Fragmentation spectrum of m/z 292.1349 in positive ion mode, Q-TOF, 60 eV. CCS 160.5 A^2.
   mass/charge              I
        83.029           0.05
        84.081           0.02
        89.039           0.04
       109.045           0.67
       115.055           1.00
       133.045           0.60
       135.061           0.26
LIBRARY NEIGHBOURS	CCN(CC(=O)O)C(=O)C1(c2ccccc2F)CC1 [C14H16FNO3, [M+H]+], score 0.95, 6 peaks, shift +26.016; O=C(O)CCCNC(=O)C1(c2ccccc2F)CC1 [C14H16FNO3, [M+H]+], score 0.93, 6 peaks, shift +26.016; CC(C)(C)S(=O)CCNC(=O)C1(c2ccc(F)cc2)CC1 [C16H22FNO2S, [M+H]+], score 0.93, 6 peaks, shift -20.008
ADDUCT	[M+H]+
FORMULA	C16H18FNO3
RDBE	8
SMILES	C1CC(C(=O)O)CN(C(=O)C2(c3ccccc3F)CC2)C1
